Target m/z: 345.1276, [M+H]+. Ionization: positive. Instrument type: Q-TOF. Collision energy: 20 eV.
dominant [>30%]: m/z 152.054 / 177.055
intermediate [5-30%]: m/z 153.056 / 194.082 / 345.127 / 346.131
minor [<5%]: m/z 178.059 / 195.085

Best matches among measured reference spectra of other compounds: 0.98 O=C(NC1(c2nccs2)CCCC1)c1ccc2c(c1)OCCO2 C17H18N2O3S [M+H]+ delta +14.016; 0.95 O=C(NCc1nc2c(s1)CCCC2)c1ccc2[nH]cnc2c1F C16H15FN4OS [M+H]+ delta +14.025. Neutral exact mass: 344.1195. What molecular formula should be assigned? C18H20N2O3S. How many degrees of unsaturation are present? 10. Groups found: amide, benzene ring, thiazole. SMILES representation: c1csc(C2(NC(=O)c3ccc4c(c3)OCCCO4)CCCC2)n1.
